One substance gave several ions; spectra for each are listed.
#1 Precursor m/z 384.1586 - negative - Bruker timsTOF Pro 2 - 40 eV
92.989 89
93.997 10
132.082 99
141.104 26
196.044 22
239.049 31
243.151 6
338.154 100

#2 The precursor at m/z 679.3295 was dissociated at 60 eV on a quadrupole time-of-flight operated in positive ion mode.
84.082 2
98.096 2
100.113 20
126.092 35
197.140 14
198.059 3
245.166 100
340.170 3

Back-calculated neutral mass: 339.1604 from 384.1586 as [M+HCOO]-; 339.1611 from 679.3295 as [2M+H]+.
Formula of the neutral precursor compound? C16H25N3O3S. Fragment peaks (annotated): from the [M+HCOO]- precursor, 338.154 C16H24N3O3S-; 239.049 C10H11N2O3S-; 141.104 C7H13N2O-; 132.082 C9H10N-; 92.989 CH3NO2S-. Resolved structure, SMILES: CNS(=O)(=O)Cc1ccc(CNC(=O)N2CCCCCC2)cc1. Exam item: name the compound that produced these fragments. N-({4-[(methylsulfamoyl)methyl]phenyl}methyl)azepane-1-carboxamide.
